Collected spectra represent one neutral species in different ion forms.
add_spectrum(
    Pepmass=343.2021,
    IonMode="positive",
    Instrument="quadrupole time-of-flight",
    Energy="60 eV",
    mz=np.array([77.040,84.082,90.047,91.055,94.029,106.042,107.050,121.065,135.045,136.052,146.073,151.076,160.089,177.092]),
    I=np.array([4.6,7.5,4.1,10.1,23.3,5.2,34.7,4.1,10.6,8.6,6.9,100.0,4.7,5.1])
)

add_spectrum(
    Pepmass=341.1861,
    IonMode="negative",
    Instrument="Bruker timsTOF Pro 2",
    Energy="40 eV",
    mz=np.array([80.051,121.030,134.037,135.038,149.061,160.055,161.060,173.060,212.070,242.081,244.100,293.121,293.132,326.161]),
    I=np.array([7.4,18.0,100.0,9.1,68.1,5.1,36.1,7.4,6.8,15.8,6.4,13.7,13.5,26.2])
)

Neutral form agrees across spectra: 342.1948 from 343.2021 as [M+H]+, 342.1934 from 341.1861 as [M-H]-.
Q: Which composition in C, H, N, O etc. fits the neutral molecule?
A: C20H26N2O3
Q: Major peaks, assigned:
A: from the [M-H]- precursor, 326.161 C19H22N2O3-; 161.060 C10H9O2-; 149.061 C9H9O2-; 134.037 C8H6O2-; 121.030 C7H5O2-
Q: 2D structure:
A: COc1ccc(CCC2CCCCN2C(=O)c2ccc[nH]2)cc1OC
